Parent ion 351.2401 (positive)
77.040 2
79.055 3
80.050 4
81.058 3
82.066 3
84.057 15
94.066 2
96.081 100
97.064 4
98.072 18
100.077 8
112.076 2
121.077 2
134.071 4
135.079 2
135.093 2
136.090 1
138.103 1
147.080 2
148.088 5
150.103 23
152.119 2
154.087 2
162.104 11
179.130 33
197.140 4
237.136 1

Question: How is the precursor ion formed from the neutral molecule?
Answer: [M+H]+
Question: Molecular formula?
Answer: C18H30N4O3
Question: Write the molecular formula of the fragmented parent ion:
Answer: C18H31N4O3+
Question: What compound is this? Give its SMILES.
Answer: CC1CCC(OCC(=O)N2CCCC(O)(Cc3nncn3C)C2)CC1
Question: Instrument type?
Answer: Bruker timsTOF Pro 2
Question: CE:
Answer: 60 eV
Question: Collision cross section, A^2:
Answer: 186.6
